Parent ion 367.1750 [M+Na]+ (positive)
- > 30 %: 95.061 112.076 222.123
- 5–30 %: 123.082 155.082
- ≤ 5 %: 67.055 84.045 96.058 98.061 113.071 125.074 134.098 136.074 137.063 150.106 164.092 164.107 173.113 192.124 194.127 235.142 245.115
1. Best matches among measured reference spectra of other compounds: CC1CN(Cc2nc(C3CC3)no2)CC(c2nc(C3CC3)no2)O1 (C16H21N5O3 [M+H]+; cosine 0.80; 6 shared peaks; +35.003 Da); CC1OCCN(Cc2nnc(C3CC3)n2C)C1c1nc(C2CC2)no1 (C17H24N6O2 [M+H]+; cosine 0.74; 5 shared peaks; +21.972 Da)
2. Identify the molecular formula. C18H24N4O3
3. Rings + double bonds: 9
4. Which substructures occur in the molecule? tertiary amine, morpholine
5. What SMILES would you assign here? CC1OCCN(Cc2noc3c2CCCC3)C1c1nc(C2CC2)no1
6. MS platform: Bruker timsTOF Pro 2
7. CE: 40 eV
8. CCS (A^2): 188.6
